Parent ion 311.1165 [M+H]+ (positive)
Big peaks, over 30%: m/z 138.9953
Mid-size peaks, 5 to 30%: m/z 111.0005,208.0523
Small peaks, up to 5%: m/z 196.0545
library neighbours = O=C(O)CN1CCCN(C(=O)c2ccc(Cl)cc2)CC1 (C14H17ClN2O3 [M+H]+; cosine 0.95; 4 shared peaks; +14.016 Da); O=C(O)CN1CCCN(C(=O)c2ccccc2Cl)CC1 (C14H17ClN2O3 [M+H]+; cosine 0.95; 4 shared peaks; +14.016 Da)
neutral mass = 310.1084
candidate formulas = C15H19ClN2O3 (+2.6 ppm), C10H20Cl2N6O (+5.3 ppm), C12H23ClN2O3S (-8.3 ppm), C10H17ClF2N6O (-9.1 ppm); 46 CHNOPSFCl formulas within 10 ppm
formula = C15H19ClN2O3
fragments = 208.0523 C11H11ClNO+; 138.9953 C7H4ClO+; 111.0005 C6H4Cl+
name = 2-[4-(4-chlorobenzoyl)-1,4-diazepan-1-yl]propanoic acid
smiles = CC(C(=O)O)N1CCCN(C(=O)c2ccc(Cl)cc2)CC1
instrument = Bruker timsTOF Pro 2
collision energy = 40 eV
ccs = 170.5
